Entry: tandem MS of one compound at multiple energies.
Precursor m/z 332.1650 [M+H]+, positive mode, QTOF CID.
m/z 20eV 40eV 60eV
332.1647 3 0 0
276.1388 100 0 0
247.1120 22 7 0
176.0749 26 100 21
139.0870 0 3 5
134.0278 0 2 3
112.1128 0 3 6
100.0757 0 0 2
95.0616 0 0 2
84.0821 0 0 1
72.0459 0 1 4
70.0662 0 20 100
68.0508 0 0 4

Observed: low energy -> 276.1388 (C11H22N3O3S+) base peak; high energy -> 70.0662 (C4H8N+) base peak.
Q: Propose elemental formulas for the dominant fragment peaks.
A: 276.1388 C11H22N3O3S+; 247.1120 C10H19N2O3S+; 176.0749 C7H14NO2S+; 70.0662 C4H8N+
Q: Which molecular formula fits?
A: C14H25N3O4S
Q: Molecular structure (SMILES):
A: CCCS(=O)(=O)N1CCCC1C(=O)N1CCN(C(=O)CC)C1
